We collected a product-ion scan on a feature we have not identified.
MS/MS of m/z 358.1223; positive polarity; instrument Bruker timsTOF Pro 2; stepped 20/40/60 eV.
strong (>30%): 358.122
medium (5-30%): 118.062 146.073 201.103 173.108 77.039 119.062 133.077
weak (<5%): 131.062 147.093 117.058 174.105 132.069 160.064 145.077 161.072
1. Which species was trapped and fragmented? [M+H]+
2. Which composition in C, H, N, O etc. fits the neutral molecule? C18H19N3O3S
3. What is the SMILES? O=C1CC(NS(=O)(=O)c2ccccc2)C(c2cccnc2)N1C1CC1
